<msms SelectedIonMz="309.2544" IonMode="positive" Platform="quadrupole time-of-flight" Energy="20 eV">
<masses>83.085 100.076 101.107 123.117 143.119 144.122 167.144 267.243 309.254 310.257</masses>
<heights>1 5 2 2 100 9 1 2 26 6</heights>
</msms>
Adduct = [M+H]+
Neutral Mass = 308.2464
Formula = C18H32N2O2
Groups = amide
Smiles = CC(=O)N1CCCN(C(=O)CC2CC(C)CC(C)(C)C2)CC1
